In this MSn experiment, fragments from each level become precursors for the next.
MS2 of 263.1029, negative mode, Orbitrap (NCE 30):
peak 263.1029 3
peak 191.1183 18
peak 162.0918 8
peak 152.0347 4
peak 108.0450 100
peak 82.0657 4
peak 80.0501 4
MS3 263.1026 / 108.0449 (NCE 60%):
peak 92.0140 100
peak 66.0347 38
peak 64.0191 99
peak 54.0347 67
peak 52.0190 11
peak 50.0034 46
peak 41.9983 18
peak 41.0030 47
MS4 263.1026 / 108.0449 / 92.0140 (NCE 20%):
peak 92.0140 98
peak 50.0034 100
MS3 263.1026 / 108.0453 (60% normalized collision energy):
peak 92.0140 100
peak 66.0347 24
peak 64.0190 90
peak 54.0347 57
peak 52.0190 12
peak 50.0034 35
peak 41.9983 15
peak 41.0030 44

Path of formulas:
C13H15N2O4-, minus C7H9NO3 gives C6H6NO-, minus CH4 gives C5H2NO-
1. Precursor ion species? [M-H]-
2. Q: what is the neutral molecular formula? C13H16N2O4
3. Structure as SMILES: Cn1ccc(C(=O)N2CCCCC2C(=O)O)cc1=O
4. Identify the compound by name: 1-(1-methyl-2-oxo-1,2-dihydropyridine-4-carbonyl)piperidine-2-carboxylic acid
